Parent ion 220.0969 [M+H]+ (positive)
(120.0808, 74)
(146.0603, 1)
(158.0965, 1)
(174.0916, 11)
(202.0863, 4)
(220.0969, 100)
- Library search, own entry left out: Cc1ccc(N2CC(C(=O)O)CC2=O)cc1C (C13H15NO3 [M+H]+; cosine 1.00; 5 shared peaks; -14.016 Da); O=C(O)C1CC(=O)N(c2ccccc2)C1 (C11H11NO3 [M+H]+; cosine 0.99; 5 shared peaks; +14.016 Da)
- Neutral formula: C12H13NO3
- Label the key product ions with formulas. 202.0863 C12H12NO2+, 174.0916 C11H12NO+, 120.0808 C8H10N+
- Total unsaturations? 7
- Assigned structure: Cc1cccc(N2CC(C(=O)O)CC2=O)c1
- Instrument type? Orbitrap ID-X
- Energy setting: NCE 20%
